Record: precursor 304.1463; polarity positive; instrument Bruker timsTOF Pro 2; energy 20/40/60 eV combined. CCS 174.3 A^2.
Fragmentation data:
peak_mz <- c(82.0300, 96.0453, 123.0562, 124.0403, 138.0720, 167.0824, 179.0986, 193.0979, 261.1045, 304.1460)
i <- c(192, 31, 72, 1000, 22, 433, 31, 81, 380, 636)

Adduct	[M+H]+
Formula	C16H18FN3O2
Smiles	Cc1nc(C(=O)N2CCN(c3ccc(F)cc3)CC2)c(C)o1
